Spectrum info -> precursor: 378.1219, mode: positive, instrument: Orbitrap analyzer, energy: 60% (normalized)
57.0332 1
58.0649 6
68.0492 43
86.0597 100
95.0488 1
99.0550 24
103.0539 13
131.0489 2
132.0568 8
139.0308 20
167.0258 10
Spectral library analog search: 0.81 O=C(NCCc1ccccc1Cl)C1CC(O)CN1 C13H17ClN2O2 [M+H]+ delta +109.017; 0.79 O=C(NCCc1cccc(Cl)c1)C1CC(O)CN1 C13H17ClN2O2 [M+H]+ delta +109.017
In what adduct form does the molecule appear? [M+H]+
Formula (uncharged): C18H20ClN3O4
Main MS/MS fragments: 167.0258 C9H8ClO+, 139.0308 C8H8Cl+, 103.0539 C8H7+, 99.0550 C4H7N2O+, 86.0597 C4H8NO+, 68.0492 C4H6N+, 58.0649 C3H8N+
The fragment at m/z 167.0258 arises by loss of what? C9H13N3O3
What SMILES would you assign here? CCc1nnc(C2CC(O)CN2C(=O)C2COc3ccc(Cl)cc3C2)o1
